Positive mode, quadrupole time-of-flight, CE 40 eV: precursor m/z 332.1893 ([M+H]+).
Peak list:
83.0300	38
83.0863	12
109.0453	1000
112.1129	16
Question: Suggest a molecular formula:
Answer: C17H22FN5O
Question: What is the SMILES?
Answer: Cc1nnnn1CC(=O)N(Cc1ccc(F)cc1)C1CCCCC1
